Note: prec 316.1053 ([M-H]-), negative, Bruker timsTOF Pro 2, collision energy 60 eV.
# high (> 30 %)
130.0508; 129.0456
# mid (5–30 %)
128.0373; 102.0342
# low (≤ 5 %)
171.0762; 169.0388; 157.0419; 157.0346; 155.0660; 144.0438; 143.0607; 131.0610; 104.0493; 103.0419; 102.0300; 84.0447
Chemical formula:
C14H15N5O4
Functional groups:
carboxylic acid; amide; benzene ring; morpholine
Canonical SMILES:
O=C(O)C1COCCN1C(=O)Cc1ccc(-n2cnnn2)cc1
